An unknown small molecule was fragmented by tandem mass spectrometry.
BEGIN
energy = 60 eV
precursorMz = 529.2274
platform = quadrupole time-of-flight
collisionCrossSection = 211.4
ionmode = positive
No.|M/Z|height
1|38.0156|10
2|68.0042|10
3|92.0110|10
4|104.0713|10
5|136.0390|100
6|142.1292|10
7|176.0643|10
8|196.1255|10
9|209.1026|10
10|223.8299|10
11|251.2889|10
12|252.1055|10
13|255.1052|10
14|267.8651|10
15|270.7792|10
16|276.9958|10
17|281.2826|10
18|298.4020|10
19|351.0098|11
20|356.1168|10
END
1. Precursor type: [2M+H]+
2. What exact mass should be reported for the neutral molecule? 264.1110
3. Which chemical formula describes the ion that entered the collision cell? C26H33N4O8+
4. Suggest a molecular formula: C13H16N2O4
5. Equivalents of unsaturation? 7
6. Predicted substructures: carboxylic acid, amide, methoxy, pyridine, pyrrolidine
7. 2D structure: COc1ccc(C(=O)N2CCCC2CC(=O)O)cn1
